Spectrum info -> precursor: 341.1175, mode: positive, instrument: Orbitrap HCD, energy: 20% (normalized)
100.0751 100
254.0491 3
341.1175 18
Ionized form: [M+H]+
Predicted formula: C16H16N6OS
Fragmentation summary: 254.0491 C12H8N5S+, 100.0751 C5H10NO+
Diagnostic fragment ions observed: 100.0751 = methylene-morpholinium
Double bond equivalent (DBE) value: 12
Structure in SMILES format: c1ccc2c(-c3nn4c(CN5CCOCC5)nnc4s3)c[nH]c2c1
